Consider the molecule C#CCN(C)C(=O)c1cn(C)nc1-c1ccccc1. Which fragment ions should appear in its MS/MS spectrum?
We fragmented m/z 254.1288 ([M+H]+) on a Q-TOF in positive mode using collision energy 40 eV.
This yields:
ProductMz	I(rel)	ion
77.039	6	C6H5+
89.039	3
103.054	3
104.050	5
116.050	22
128.050	4	C9H6N+
128.063	6
129.067	3
130.029	5
130.066	8
142.053	21	C9H6N2+
144.045	23
157.076	4	C10H9N2+
158.060	4
183.079	4
185.071	100	C11H9N2O+
198.103	5	C12H12N3+
CCS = 157.8
